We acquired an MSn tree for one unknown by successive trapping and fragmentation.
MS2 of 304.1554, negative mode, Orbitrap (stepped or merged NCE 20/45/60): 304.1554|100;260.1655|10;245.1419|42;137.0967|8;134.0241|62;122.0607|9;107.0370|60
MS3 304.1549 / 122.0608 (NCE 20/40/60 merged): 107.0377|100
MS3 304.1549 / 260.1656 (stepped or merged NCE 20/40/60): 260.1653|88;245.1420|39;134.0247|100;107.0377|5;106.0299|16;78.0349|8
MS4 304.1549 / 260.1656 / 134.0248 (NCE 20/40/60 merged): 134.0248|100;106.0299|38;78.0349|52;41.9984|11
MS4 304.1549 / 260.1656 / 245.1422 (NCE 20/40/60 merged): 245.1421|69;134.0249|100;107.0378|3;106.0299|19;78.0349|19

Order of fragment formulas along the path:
C17H22NO4-, minus C10H14O3 gives C7H8NO-
C17H22NO4-, minus CO2 gives C16H22NO2-, minus C9H18 gives C7H4NO2-
C17H22NO4-, minus CO2 gives C16H22NO2-, minus CH3 gives C15H19NO2-
ADDUCT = [M-H]-
FORMULA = C17H23NO4
SMILES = COc1ccc(NC(=O)C2CCC(C)(C(=O)O)C2(C)C)cc1
NAME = 3-[(4-Methoxyanilino)carbonyl]-1,2,2-trimethylcyclopentanecarboxylic acid
